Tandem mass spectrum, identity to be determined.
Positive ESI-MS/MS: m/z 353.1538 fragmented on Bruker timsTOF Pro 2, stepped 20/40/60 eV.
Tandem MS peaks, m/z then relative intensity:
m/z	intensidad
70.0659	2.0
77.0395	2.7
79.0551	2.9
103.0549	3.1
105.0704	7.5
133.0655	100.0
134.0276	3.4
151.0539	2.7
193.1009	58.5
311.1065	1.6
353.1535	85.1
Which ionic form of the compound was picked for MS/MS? [M+H]+. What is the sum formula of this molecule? C17H24N2O4S. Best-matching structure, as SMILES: CC(C)NS(=O)(=O)C1CCN(C(=O)Cc2ccc3c(c2)CCO3)C1. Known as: 1-[2-(2,3-dihydro-1-benzofuran-5-yl)acetyl]-N-(propan-2-yl)pyrrolidine-3-sulfonamide.
